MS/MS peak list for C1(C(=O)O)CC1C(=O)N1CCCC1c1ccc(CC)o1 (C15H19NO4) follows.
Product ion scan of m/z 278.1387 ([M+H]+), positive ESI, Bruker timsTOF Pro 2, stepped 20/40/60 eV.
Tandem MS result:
70.066;27[C4H8N+]  77.039;13[C6H5+]  79.055;7[C6H7+]  91.055;30[C7H7+]  93.070;10[C7H9+]  105.071;6[C8H9+]  107.049;4[C7H7O+]  113.024;14[C5H5O3+]  116.062;5[C9H8+]  121.102;4[C9H13+]  123.081;4[C8H11O+]  129.070;4[C10H9+]  131.086;15[C10H11+]  149.096;100[C10H13O+]  182.082;10[C9H12NO3+]  260.130;8[C15H18NO3+]
Ion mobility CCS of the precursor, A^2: 162.5
